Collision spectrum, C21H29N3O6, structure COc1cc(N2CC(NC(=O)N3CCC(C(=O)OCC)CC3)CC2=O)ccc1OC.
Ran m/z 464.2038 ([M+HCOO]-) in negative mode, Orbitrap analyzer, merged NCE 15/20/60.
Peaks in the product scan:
strong (>30%): 418.1981 44.9976
medium (5-30%): 204.0530 41.9980
weak (<5%): 218.0815 203.0579 189.0295 188.0344
